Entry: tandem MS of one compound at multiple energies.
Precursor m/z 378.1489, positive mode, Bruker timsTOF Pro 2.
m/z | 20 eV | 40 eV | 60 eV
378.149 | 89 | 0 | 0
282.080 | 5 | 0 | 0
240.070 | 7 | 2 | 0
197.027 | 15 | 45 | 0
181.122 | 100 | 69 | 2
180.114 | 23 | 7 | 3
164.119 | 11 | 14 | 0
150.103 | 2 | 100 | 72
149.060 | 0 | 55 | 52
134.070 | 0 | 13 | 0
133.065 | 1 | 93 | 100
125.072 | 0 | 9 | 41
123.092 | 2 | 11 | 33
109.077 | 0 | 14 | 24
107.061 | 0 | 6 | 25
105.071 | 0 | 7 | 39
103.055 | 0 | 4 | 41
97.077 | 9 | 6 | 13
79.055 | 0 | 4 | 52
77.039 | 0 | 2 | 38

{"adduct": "[M+H]+", "fragments": "197.027 C9H9O3S+; 180.114 C9H14N3O+; 164.119 C9H14N3+; 150.103 C8H12N3+; 133.065 C9H9O+; 125.072 C6H9N2O+; 123.092 C7H11N2+; 109.077 C6H9N2+", "formula": "C18H23N3O4S", "smiles": "CCn1cc(C2CN(S(=O)(=O)c3ccc4c(c3)CC(C)O4)CCO2)cn1"}
